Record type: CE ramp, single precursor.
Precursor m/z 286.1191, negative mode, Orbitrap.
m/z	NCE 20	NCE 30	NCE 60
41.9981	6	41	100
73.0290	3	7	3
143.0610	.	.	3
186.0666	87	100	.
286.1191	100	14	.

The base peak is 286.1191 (C15H16N3O3-) when the collision energy is low and 41.9981 (CNO-) when it is high.
Q: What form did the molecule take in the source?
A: [M-H]-
Q: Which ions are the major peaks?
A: 186.0666 C10H8N3O-; 41.9981 CNO-
Q: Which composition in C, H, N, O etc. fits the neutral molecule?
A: C15H17N3O3
Q: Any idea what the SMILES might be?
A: CC(NC(=O)c1ccc(-n2cccn2)cc1)C(C)C(=O)O
